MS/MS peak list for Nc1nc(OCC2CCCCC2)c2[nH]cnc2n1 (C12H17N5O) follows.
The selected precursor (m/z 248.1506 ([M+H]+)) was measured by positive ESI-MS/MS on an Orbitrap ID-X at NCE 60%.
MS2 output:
- > 30 %: 55.054, 135.030, 152.057
- 5–30 %: 110.035
- ≤ 5 %: 69.070
